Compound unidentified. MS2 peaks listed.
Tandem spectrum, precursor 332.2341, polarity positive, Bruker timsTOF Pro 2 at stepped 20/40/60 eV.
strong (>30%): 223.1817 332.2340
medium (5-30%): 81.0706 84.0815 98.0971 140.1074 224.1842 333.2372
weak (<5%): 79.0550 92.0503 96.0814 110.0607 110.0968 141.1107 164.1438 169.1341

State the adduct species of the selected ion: [M+H]+. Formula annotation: C19H29N3O2. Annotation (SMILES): CC(=O)NC1CCC(N2CCC(Oc3cccc(C)n3)CC2)CC1. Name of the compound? N-(4-{4-[(6-methylpyridin-2-yl)oxy]piperidin-1-yl}cyclohexyl)acetamide.
